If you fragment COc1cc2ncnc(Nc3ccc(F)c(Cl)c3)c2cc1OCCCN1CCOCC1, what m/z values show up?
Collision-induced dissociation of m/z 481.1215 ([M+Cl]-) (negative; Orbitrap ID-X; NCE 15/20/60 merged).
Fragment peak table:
strong (>30%): 302.012 445.143
medium (5-30%): 274.018 288.033 316.028 317.036
weak (<5%): 481.121
